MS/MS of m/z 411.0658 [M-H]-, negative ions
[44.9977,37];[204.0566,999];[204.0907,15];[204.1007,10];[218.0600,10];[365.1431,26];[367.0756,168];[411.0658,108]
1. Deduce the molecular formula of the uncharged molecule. C20H14ClFN4O3
2. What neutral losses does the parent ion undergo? CO2 (carbon dioxide) to 367.0756
3. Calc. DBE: 15
4. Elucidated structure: O=C(O)C1=CC(c2ccc(Cl)cc2)n2ncc(C(=O)Nc3ccc(F)cc3)c2N1
5. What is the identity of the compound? 7-(4-CHLOROPHENYL)-3-[(4-FLUOROPHENYL)CARBAMOYL]-4H,7H-PYRAZOLO[1,5-A]PYRIMIDINE-5-CARBOXYLIC ACID
6. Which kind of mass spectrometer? Orbitrap ID-X
7. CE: NCE 20%
